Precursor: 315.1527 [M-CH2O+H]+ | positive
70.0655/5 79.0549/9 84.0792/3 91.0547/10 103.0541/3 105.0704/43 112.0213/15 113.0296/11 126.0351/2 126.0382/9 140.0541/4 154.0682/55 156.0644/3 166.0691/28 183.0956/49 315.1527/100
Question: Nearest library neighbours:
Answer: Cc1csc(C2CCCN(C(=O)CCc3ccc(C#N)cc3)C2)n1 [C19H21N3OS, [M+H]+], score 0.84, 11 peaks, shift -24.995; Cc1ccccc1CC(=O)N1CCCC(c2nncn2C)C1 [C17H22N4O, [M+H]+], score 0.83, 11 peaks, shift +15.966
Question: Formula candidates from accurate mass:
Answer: C17H18F2N6 (-0.3 ppm), C19H24N2O2S (+0.4 ppm), C13H30Cl2N4S (-2.4 ppm), C24H21FO (-4.8 ppm), C10H24N4O9 (+4.8 ppm); 62 CHNOPSFCl formulas within 10 ppm
Question: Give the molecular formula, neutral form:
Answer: C19H24N2O2S
Question: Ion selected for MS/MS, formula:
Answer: C18H23N2OS+
Question: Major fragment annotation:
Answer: 183.0956 C9H15N2S+, 166.0691 C9H12NS+, 154.0682 C8H12NS+, 112.0213 C5H6NS+, 105.0704 C8H9+
Question: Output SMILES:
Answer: COc1ccccc1CCC(=O)N1CCCC(c2nc(C)cs2)C1
Question: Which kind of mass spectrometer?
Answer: Bruker timsTOF Pro 2
Question: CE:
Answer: 20/40/60 eV combined
Question: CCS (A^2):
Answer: 164.4
